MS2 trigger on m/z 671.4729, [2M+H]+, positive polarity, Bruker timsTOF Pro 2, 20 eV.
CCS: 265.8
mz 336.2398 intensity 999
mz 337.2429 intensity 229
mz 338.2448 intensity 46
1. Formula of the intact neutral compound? C17H29N5O2
2. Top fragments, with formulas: 336.2398 C17H30N5O2+
